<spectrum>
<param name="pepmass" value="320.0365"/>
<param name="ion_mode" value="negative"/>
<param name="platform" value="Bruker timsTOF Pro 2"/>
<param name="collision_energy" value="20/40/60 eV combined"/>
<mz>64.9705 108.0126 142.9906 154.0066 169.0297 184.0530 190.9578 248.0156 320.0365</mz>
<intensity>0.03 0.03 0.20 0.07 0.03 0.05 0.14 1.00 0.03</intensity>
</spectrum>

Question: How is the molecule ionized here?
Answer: [M-H]-
Question: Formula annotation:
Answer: C12H16ClNO5S
Question: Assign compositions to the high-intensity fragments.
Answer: 248.0156 C9H11ClNO3S-; 190.9578 C6H4ClO3S-; 108.0126 C2H6NO2S-
Question: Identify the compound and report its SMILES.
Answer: CCN(CCC(=O)O)S(=O)(=O)c1ccc(Cl)c(OC)c1
Question: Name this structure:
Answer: 3-(N-ethyl-4-chloro-3-methoxybenzenesulfonamido)propanoic acid
